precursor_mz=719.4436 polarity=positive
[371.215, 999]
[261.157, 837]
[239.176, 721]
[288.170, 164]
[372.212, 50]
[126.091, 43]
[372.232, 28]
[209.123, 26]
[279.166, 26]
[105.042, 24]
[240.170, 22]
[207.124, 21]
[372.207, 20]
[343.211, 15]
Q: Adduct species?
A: [2M+Na]+
Q: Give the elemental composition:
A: C17H28N6O2
Q: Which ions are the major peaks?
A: 261.157 C13H22N2NaO2+; 239.176 C13H23N2O2+; 126.091 C7H12NO+
Q: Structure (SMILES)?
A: CC1CN(C(=O)C2CCN(Cc3nnnn3C3CC3)CC2)CC(C)O1
Q: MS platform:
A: Bruker timsTOF Pro 2
Q: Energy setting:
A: 60 eV
Q: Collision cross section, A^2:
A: 266.5
